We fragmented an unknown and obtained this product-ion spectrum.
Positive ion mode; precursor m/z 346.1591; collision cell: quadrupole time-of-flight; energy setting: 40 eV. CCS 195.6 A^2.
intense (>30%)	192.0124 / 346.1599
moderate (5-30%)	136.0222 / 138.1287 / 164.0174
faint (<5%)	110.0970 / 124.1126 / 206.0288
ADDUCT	[M+H]+
NEUTRAL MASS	345.1511
PRECURSOR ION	C18H24N3O2S+
FRAGMENTS	192.0124 C9H6NO2S+; 164.0174 C8H6NOS+; 138.1287 C9H16N+; 136.0222 C7H6NS+
FORMULA	C18H23N3O2S
RDBE	9
GROUPS	amide, tertiary amine, piperidine, pyrrolidine, furan, thiazole
SMILES	Cc1nc(-c2cc(C(=O)N3CCC4(CCN(C)CC4)C3)co2)cs1
